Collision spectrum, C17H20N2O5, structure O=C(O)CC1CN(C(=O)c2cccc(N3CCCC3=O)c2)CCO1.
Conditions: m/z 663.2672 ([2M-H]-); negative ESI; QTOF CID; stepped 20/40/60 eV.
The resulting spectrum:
    160.0763 / 5 (C10H10NO-)
    204.0665 / 34 (C11H10NO3-)
    247.1087 / 3 (C13H15N2O3-)
    331.1299 / 100 (C17H19N2O5-)
Collision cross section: 242.9
